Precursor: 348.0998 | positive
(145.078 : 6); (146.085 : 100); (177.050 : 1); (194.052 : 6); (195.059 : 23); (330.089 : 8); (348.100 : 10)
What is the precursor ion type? [M+H]+
Which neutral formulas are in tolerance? C13H15F2N3O6 (-1.1 ppm), C14H16F3N3O2S (+2.9 ppm), C10H19ClFN3O7 (+8.6 ppm), C18H19Cl2N3 (-8.9 ppm); 91 CHNOPSFCl formulas within 10 ppm
MolecularFormula: C14H16F3N3O2S
Exercise: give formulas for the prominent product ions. 330.089 C14H15F3N3OS+
Neutral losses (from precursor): H2O (water) to 330.089
Elucidated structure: Cc1cccc2nc(CS(=O)C(C)C(=O)NCC(F)(F)F)cn12
Which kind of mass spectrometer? Bruker timsTOF Pro 2
CE: 20 eV
Collision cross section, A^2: 169.3
